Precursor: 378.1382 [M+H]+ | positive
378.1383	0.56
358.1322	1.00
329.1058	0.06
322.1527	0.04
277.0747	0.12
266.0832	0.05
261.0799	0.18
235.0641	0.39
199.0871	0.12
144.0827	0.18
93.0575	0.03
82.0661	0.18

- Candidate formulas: C19H21ClFN3O2 (+0.8 ppm), C12H23N7O3S2 (+1.4 ppm), C9H19ClF3N9O2 (+1.8 ppm), C16H27NO5S2 (-5.7 ppm), C16H25Cl2N3O3 (+9.6 ppm); 103 CHNOPSFCl formulas within 10 ppm
- State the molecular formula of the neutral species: C19H21ClFN3O2
- Proposed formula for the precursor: C19H22ClFN3O2+
- Deduced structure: O=C(CC1CCNCC1F)Nc1ccc(OCc2cccnc2)c(Cl)c1
- State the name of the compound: N-{3-chloro-4-[(pyridin-3-yl)methoxy]phenyl}-2-(3-fluoropiperidin-4-yl)acetamide
- Instrument: Bruker timsTOF Pro 2
- Collision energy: 20 eV
- CCS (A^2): 177.5
